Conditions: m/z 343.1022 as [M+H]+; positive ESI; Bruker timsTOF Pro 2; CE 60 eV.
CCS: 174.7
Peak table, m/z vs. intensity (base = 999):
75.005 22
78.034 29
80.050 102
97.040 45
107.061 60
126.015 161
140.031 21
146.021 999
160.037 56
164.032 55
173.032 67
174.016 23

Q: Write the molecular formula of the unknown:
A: C14H13F3N4O3
Q: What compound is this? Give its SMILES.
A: O=C(NC1COCC1Oc1cn[nH]c1)c1ccc(C(F)(F)F)cn1
Q: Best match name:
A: N-[(3S,4S)-4-(1H-pyrazol-4-yloxy)oxolan-3-yl]-5-(trifluoromethyl)pyridine-2-carboxamide
